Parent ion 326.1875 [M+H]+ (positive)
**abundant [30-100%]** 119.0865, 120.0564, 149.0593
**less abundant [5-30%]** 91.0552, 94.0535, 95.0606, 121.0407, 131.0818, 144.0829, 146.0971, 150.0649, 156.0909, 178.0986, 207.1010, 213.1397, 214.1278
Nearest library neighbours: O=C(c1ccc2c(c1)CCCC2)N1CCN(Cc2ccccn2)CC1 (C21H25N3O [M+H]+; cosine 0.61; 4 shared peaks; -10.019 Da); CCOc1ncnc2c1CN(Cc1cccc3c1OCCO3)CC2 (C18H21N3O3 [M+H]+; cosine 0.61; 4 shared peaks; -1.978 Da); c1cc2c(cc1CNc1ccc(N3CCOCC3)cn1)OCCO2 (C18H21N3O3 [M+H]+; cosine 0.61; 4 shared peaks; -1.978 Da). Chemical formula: C19H23N3O2. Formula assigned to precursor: C19H24N3O2+. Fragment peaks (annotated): 207.1010 C10H13N3O2+; 178.0986 C9H12N3O+; 120.0564 C6H6N3+; 119.0865 C9H11+; 94.0535 C5H6N2+. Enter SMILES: Cc1ccc(C)c(C2CN(C(=O)c3ccc(C)nn3)C(C)CO2)c1. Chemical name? 2-(2,5-dimethylphenyl)-5-methyl-4-(6-methylpyridazine-3-carbonyl)morpholine. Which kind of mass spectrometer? Bruker timsTOF Pro 2. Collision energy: 40 eV. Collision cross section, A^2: 172.5.
